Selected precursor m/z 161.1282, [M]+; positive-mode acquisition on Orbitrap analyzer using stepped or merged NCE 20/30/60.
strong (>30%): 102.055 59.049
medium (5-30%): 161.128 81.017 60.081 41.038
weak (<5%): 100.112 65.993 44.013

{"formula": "C7H17N2O2+", "name": "bethanechol", "smiles": "CC(C[N+](C)(C)C)OC(N)=O"}
